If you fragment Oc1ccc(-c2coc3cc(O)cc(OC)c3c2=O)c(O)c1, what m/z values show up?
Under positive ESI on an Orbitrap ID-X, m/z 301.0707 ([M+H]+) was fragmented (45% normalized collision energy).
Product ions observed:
s (30-100%):
134.036 [C8H6O2+] / 153.019 [C7H5O4+] / 167.034 / 203.071 / 216.042 / 231.066 / 301.072 [C16H13O6+]
m (5-30%):
107.049 / 123.044 / 161.024 [C9H5O3+] / 245.082 / 268.037 [C15H8O5+] / 269.045 [C15H9O5+] / 283.061 [C16H11O5+] / 285.040 [C15H9O6+] / 286.048 [C15H10O6+]
